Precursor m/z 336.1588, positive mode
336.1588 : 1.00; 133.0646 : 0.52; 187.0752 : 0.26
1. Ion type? [M+H]+
2. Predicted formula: C21H21NO3
3. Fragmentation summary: 187.0752 C12H11O2+; 133.0646 C9H9O+
4. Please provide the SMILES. Cc1ccc(C)c(C(=O)N2CCC3(CC(=O)c4ccccc4O3)C2)c1
5. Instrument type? Orbitrap ID-X
6. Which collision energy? NCE 20
